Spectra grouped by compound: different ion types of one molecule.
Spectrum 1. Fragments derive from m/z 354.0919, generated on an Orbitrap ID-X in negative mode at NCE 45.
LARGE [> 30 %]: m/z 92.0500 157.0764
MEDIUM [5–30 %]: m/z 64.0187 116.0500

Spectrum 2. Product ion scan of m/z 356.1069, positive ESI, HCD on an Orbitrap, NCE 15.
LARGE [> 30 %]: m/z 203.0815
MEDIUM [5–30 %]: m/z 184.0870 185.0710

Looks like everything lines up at 355.0992 from 354.0919 as [M-H]-, 355.0996 from 356.1069 as [M+H]+ neutral.
{"formula": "C18H17N3O3S", "fragments": "from the [M-H]- precursor, 157.0764 C10H9N2-, 64.0187 C4H2N-", "smiles": "Cc1ccc(S(=O)(=O)NC(=O)c2cc(C)n(-c3ccccc3)n2)cc1"}
